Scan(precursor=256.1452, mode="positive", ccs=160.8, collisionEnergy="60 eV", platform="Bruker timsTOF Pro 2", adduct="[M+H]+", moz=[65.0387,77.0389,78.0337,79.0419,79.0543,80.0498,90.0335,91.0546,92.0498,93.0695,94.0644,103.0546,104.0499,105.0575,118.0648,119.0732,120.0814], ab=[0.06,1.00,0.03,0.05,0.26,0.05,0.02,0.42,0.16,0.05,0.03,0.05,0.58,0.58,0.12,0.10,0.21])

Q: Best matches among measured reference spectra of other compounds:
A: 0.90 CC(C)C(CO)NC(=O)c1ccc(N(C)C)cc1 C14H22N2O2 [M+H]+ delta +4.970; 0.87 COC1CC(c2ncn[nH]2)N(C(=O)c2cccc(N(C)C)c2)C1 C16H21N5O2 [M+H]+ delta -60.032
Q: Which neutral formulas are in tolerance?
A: C12H18FN3O2 (-1.5 ppm), C15H17N3O (+3.0 ppm), C10H23FNO3P (-8.0 ppm), C10H17F4N3 (+8.1 ppm), C11H23ClFNO2 (-8.7 ppm); 11 CHNOPSFCl formulas within 10 ppm
Q: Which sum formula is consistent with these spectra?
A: C15H17N3O
Q: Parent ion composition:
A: C15H18N3O+
Q: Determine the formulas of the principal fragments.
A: 105.0575 C7H7N+; 104.0499 C7H6N+; 91.0546 C7H7+; 79.0543 C6H7+; 77.0389 C6H5+
Q: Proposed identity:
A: 3-(dimethylamino)-N-(3-methylpyridin-2-yl)benzamide
Q: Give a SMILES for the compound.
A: Cc1cccnc1NC(=O)c1cccc(N(C)C)c1
